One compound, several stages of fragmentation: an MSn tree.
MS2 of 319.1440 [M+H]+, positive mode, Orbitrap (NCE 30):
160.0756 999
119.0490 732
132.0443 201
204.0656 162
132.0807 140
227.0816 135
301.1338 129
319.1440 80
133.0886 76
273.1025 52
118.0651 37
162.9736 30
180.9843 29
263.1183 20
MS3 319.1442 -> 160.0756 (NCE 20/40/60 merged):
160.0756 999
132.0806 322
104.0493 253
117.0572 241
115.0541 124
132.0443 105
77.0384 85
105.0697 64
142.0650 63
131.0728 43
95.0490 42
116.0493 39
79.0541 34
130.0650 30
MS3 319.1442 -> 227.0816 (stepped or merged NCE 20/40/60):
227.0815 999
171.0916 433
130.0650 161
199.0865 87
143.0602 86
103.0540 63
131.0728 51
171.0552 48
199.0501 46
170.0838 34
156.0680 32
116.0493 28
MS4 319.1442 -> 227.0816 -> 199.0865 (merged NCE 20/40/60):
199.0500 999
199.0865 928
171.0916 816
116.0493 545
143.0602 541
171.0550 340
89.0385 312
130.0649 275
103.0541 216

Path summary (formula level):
C20H19N2O2+ -(C10H9NO)-> C10H10NO+
C20H19N2O2+ -(C7H8)-> C13H11N2O2+ -(CO)-> C12H11N2O+
Formula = C20H18N2O2
Smiles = Cc1ccc(-c2cc(C(=O)N3CCCc4ccccc43)no2)cc1
